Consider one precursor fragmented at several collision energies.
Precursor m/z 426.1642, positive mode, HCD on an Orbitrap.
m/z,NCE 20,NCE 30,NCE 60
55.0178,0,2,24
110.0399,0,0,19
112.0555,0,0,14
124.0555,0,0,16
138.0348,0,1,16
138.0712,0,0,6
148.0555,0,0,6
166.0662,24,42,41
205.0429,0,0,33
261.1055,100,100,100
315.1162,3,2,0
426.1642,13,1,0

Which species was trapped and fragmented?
[M+H]+
For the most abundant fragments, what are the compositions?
261.1055 C14H17N2OS+, 205.0429 C10H9N2OS+, 166.0662 C9H9FNO+, 138.0348 C7H5FNO+, 124.0555 C7H7FN+, 112.0555 C6H7FN+, 110.0399 C6H5FN+, 55.0178 C3H3O+
Molecular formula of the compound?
C23H24FN3O2S
Structural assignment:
CCc1c(C#N)c(SCCC(=O)Nc2ccc(F)cc2)nc2c1C(=O)CC(C)(C)C2
